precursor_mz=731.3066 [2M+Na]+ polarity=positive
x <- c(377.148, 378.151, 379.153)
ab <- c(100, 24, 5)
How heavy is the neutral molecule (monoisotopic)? 354.1580. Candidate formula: C20H22N2O4. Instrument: Bruker timsTOF Pro 2. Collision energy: 20/40/60 eV combined. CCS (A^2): 266.4.
